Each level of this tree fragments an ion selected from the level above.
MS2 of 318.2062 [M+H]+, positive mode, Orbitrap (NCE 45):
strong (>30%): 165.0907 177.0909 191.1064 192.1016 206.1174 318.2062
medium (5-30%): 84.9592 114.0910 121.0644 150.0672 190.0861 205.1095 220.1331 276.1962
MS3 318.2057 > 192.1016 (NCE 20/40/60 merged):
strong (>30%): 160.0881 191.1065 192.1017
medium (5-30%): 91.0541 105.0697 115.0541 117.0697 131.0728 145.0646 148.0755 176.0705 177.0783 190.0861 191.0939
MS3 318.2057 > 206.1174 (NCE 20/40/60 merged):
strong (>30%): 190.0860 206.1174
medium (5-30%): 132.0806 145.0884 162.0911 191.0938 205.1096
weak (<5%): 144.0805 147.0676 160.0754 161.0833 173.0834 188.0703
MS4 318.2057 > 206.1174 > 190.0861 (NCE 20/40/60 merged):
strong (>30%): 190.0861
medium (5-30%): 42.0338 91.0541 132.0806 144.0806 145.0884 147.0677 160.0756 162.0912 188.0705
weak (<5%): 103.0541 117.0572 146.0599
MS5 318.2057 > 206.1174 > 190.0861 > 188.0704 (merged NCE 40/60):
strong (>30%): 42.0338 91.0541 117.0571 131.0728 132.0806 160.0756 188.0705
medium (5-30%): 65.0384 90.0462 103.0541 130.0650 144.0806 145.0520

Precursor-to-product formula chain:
C19H28NO3+ -(C8H14O)-> C11H14NO2+
C19H28NO3+ -(C7H12O)-> C12H16NO2+ -(CH4)-> C11H12NO2+ -(H2)-> C11H10NO2+
FORMULA: C19H27NO3
SMILES: COc1cc2c(cc1OC)C1C(CC(C)C)C(=O)CCN1CC2
